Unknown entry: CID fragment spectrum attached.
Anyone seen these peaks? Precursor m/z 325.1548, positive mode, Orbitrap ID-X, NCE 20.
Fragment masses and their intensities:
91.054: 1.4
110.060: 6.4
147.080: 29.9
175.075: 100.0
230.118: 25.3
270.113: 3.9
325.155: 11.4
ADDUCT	[M+H]+
FORMULA	C19H20N2O3
NAME	4-({1-[1-(2-methoxyphenyl)cyclopropanecarbonyl]azetidin-3-yl}oxy)pyridine
SMILES	COc1ccccc1C1(C(=O)N2CC(Oc3ccncc3)C2)CC1
